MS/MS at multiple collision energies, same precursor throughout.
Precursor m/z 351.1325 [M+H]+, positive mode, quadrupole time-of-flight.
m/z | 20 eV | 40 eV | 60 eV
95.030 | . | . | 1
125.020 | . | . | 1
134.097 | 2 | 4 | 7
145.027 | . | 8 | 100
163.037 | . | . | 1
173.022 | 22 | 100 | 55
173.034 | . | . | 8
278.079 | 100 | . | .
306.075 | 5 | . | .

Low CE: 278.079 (C15H11F3NO+) most intense. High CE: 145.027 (C7H4F3+) most intense.
Q: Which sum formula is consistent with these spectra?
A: C18H17F3N2O2
Q: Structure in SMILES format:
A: CN(C)C(=O)C(NC(=O)c1ccc(C(F)(F)F)cc1)c1ccccc1
